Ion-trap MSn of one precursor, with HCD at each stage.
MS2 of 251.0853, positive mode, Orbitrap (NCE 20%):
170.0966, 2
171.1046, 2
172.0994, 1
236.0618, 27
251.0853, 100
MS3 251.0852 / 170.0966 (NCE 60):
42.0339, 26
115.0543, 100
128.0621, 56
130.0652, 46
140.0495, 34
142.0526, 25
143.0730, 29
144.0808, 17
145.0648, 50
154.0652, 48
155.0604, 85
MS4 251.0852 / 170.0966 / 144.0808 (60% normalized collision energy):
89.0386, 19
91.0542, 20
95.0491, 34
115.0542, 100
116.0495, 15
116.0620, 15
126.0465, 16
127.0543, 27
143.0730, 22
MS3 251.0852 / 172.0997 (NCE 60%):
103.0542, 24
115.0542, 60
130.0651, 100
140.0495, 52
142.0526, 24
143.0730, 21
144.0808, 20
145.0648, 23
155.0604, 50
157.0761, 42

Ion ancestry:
C12H15N2O2S+, minus H3NO2S gives C12H12N+, minus C2H2 gives C10H10N+
1. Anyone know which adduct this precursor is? [M+H]+
2. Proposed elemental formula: C12H14N2O2S
3. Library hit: Dansylamide
4. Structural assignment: CN(C)c1cccc2c(S(N)(=O)=O)cccc12
